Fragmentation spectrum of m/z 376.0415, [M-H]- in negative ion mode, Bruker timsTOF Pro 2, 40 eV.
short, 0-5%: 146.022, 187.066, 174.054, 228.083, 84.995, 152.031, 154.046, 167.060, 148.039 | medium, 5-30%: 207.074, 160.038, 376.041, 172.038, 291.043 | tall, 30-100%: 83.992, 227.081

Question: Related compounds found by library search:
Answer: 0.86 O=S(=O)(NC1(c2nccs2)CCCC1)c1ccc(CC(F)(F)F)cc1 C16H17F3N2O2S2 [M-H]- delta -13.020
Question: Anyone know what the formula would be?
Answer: C14H14F3N3O2S2
Question: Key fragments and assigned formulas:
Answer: 146.022 C6H3F3N-, 83.992 C3H2NS-
Question: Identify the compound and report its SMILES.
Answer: O=S(=O)(NC1(c2nccs2)CCCC1)c1ccc(C(F)(F)F)nc1
Question: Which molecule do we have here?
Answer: N-[1-(1,3-thiazol-2-yl)cyclopentyl]-6-(trifluoromethyl)pyridine-3-sulfonamide
